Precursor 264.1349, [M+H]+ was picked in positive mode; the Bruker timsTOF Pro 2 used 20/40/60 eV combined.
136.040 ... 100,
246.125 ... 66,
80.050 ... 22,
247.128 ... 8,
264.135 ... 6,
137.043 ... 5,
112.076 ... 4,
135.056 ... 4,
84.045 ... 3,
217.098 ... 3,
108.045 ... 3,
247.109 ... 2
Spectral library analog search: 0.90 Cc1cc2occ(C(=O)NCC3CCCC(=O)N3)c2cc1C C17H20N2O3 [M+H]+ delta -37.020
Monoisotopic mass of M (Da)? 263.1270
Anyone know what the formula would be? C13H17N3O3
Groups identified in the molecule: amide; lactam; pyridine
SMILES: Cc1ccnc(O)c1C(=O)NC1CCNC(=O)CC1
